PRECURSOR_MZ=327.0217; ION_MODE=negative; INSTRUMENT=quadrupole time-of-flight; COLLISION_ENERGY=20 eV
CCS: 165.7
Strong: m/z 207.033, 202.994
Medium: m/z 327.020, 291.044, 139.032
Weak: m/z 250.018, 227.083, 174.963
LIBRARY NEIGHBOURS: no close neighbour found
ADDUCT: [M-H]-
FORMULA: C13H13ClN2O4S
SMILES: CC(C(=O)Nc1cc(C)no1)S(=O)(=O)c1ccccc1Cl
NAME: 2-(2-chlorobenzenesulfonyl)-N-(3-methyl-1,2-oxazol-5-yl)propanamide
